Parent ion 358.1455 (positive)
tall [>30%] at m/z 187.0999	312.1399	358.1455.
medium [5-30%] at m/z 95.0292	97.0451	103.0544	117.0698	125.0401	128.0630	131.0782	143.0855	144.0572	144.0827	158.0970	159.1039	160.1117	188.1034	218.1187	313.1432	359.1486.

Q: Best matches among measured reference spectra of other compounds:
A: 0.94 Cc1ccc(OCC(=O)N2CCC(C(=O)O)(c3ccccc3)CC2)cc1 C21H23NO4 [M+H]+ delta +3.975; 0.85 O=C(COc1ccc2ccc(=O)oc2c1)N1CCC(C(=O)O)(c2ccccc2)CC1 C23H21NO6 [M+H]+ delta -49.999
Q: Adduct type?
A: [M+H]+
Q: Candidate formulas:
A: C20H20FNO4 (+1.6 ppm), C12H21F6NO4 (+2.1 ppm), C17H25Cl2N3O (+2.1 ppm), C18H25F2NS2 (-4.0 ppm), C14H29FNO2PS2 (+5.8 ppm); 70 CHNOPSFCl formulas within 10 ppm
Q: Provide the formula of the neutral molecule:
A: C20H20FNO4
Q: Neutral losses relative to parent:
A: CH2O2 (formic acid (or H2O + CO)) to 312.1399
Q: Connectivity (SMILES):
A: O=C(COc1ccc(F)cc1)N1CCC(C(=O)O)(c2ccccc2)CC1
Q: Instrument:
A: Bruker timsTOF Pro 2
Q: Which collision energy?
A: 20/40/60 eV combined
Q: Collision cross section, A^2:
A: 188.1
